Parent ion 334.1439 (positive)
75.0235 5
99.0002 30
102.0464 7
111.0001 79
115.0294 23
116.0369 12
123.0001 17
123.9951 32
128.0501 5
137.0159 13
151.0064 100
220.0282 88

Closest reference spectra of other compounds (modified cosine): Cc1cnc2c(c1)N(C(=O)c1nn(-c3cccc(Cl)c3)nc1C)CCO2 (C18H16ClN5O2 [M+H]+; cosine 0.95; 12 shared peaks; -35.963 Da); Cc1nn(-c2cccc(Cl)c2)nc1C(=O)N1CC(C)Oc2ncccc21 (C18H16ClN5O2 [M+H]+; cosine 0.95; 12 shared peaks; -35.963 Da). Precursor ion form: [M+H]+. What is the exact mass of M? 333.1356. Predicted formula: C16H20ClN5O. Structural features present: amide, secondary amine, benzene ring, pyrrolidine, aryl chloride. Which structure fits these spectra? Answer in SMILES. N1(C(=O)c2nn(-c3cccc(Cl)c3)nc2C)CCC(CNC)C1. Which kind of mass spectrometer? Bruker timsTOF Pro 2. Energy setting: 60 eV. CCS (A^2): 182.6.
